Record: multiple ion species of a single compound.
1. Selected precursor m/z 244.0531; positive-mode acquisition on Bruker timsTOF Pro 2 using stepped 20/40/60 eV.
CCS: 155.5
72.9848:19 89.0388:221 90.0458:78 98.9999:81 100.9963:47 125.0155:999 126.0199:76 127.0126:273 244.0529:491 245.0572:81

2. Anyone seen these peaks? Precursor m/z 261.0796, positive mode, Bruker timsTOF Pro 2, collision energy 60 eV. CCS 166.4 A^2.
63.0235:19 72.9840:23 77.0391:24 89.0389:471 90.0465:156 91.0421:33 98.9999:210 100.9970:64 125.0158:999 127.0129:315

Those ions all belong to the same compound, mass 260.0724 from 244.0531 as [M+H-NH3]+; 260.0723 from 261.0796 as [M+H]+.
Formula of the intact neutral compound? C14H13ClN2O. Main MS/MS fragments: from the [M+H]+ precursor, 125.0158 C7H6Cl+, 91.0421 C6H5N+, 90.0465 C7H6+, 89.0389 C7H5+. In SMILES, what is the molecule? NC(=O)c1ccc(NCc2ccc(Cl)cc2)cc1.
